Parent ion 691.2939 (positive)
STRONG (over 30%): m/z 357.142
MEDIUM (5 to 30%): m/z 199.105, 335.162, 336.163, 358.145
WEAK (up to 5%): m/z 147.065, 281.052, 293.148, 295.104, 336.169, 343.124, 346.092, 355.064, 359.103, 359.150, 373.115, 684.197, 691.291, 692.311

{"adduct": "[2M+Na]+", "formula": "C17H22N2O5", "fragments": "357.142 C17H22N2NaO5+", "groups": "amide, methoxy, benzene ring, morpholine", "smiles": "C1(C(=O)N2CCOc3cc(OC)ccc3C2)CN(C(C)=O)CCO1", "name": "1-[2-(8-methoxy-2,3,4,5-tetrahydro-1,4-benzoxazepine-4-carbonyl)morpholin-4-yl]ethan-1-one", "instrument": "Bruker timsTOF Pro 2", "collision_energy": "stepped 20/40/60 eV", "ccs": "238.1"}
